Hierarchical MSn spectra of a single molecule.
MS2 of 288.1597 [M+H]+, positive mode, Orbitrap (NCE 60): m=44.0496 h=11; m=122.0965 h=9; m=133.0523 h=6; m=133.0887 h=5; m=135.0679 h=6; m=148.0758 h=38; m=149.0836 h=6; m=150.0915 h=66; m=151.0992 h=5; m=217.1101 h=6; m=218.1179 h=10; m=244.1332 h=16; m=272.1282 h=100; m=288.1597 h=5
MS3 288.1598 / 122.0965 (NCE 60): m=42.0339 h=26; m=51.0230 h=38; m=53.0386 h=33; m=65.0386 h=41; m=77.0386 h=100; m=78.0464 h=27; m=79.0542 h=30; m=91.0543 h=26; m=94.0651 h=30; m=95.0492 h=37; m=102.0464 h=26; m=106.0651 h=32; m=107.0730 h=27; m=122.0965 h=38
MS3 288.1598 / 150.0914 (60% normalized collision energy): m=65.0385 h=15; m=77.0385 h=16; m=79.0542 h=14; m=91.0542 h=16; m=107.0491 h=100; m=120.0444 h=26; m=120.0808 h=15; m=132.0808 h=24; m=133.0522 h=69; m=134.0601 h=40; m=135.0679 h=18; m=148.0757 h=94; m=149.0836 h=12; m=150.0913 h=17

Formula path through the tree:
C17H22NO3+, minus C9H10O3 gives C8H12N+
C17H22NO3+, minus C8H10O2 gives C9H12NO+
formula	C17H21NO3
class	Organoheterocyclic compounds > Pyrrolidines > Phenylpyrrolidines
smiles	COc1ccc(C23CCC(=O)C=C2N(C)CC3)cc1OC
name	D7-Mesembrenone
